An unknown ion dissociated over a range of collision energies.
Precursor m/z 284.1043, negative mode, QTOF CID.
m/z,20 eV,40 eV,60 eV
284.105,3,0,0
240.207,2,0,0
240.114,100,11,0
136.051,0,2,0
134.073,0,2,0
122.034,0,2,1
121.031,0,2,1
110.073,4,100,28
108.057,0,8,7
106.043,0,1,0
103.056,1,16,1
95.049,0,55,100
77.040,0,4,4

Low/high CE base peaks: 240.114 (C14H14N3O-) / 95.049 (C6H7O-).
{"adduct": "[M-H]-", "formula": "C15H15N3O3", "smiles": "Cc1cc(NC(=O)C2Cc3ccccc3C(=O)O2)n(C)n1"}
